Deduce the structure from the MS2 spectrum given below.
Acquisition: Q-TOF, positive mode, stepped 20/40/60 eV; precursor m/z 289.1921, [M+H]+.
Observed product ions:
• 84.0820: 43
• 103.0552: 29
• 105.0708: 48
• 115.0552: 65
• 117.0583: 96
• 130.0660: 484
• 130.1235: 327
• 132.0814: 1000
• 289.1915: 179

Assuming [M+H]+, subtracting the adduct gives 289.1921 - 1.0073 = 288.1848 Da for the neutral.
Note: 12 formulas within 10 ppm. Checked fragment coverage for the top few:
C14H25FN2O3 -0.3 ppm, 18%
C17H24N2O2 +3.6 ppm, 100%
C10H21FN8O +9.0 ppm, 25%
The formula C17H24N2O2 best accounts for the observed fragments, at +3.6 ppm and RDBE 7.
Main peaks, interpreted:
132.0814 C9H10N+, loss of C8H15NO2
130.1235 C7H16NO+, loss of C10H9NO
130.0660 C9H8N+, loss of C8H17NO2
117.0583 C8H7N+, loss of C9H18NO2
115.0552 C9H7+, loss of C8H18N2O2
105.0708 C8H9+, loss of C9H16N2O2
84.0820 C5H10N+, loss of C12H15NO2
Substructures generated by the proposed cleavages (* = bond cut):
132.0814 *C1Cc2ccccc2CN1
130.1235 *N1CCC(COCC)C1
130.0660 *C1Cc2ccccc2CN1
117.0583 *Cc1ccccc1CN*
Verdict: CCOCC1CCN(C(=O)C2Cc3ccccc3CN2)C1 (formula C17H24N2O2).
